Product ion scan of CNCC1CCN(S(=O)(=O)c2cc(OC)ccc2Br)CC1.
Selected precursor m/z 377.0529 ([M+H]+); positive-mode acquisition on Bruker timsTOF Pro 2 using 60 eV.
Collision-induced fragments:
198.974/0.021
184.960/0.529
169.937/1.000
156.965/0.060
154.950/0.468
141.942/0.047
108.058/0.024
97.089/0.052
96.081/0.049
94.065/0.023
85.089/0.034
84.081/0.212
82.065/0.026
78.047/0.273
77.039/0.093
68.049/0.025
